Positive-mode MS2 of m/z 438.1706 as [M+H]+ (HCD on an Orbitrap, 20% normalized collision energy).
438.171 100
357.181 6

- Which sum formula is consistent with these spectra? C21H23N7O2S
- Top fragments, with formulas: 357.181 C21H21N6+
- Assigned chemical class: Organic nitrogen compounds > Organonitrogen compounds > Amines
- Functional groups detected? aniline nitrogen, sulfonamide, benzene ring, pyrazole, pyrimidine
- Tentative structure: Cn1nc2cc(N(C)c3ccnc(Nc4ccc(C)c(S(N)(=O)=O)c4)n3)ccc2c1C
- What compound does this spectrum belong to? Pazopanib
